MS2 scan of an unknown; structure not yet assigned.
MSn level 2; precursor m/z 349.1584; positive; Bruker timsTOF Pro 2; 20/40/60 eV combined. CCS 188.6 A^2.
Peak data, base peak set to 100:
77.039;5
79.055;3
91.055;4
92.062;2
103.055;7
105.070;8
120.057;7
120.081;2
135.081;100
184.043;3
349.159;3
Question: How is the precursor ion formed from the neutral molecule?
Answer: [M+H]+
Question: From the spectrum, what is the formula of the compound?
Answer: C18H24N2O3S
Question: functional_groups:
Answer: methoxy; tertiary amine; sulfonamide; benzene ring
Question: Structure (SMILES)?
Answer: COc1cc(CN(C)C(C)c2ccc(S(N)(=O)=O)cc2)ccc1C
